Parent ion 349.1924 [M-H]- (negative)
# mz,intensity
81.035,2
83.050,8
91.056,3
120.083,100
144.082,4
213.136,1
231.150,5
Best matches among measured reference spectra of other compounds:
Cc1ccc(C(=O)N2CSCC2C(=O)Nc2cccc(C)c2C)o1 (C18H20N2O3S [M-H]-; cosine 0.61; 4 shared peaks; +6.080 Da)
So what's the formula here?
C22H26N2O2
Assign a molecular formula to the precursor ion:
C22H25N2O2-
Major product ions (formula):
231.150 C14H19N2O-; 120.083 C8H10N-; 83.050 C5H7O-
Please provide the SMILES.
Cc1ccc(C)c(NC(=O)C2CCCN(C(=O)Cc3ccccc3)C2)c1
What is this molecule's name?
N-(2,5-dimethylphenyl)-1-(2-phenylacetyl)piperidine-3-carboxamide
MS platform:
Bruker timsTOF Pro 2
Energy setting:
60 eV
Collision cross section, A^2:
191.6
